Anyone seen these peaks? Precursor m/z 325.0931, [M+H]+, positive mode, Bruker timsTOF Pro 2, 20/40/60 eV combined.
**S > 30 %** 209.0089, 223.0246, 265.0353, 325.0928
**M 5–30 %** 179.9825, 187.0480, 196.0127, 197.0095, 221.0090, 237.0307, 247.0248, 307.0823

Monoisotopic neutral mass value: 324.0852
Ion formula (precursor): C13H17ClF3N2O2+
Fragmentation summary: 307.0823 C13H15ClF3N2O+; 265.0353 C10H9ClF3N2O+; 247.0248 C10H7ClF3N2+; 223.0246 C8H7ClF3N2+; 221.0090 C8H5ClF3N2+; 209.0089 C7H5ClF3N2+; 197.0095 C6H5ClF3N2+; 179.9825 C6H2ClF3N+
Annotation, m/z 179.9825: C6H2ClF3N+
Losses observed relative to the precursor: H2O (water) to 307.0823
Assigned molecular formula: C13H16ClF3N2O2
Unsaturation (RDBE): 5
Functional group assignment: alcohol; aniline nitrogen; pyridine; morpholine; trifluoromethyl; aryl chloride
SMILES: CC(O)CC1COCCN1c1ncc(C(F)(F)F)cc1Cl
